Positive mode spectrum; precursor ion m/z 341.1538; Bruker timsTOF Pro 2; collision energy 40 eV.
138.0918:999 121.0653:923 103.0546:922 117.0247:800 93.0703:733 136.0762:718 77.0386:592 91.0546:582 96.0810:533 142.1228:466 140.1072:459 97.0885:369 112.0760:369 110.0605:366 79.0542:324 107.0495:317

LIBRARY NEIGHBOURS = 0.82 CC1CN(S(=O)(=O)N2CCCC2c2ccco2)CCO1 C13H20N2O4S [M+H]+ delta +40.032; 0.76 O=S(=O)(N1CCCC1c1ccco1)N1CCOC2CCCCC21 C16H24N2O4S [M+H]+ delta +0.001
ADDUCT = [M+H]+
CANDIDATE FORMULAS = C9H21F5N6S (-1.0 ppm), C14H18F2N6O2 (+1.7 ppm), C16H24N2O4S (+2.5 ppm), C11H22F2N6O2S (-8.2 ppm); 59 CHNOPSFCl formulas within 10 ppm
FORMULA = C16H24N2O4S
FRAGMENTS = 138.0918 C8H12NO+, 121.0653 C8H9O+, 117.0247 C4H7NOS+, 103.0546 C8H7+, 93.0703 C7H9+
GROUPS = sulfonamide, pyrrolidine, furan
SMILES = N1(S(=O)(=O)N2CCCOC3CCCC32)CCCC1c1ccco1
NAME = 2-(furan-2-yl)-1-{octahydro-2H-cyclopenta[b][1,4]oxazepine-5-sulfonyl}pyrrolidine
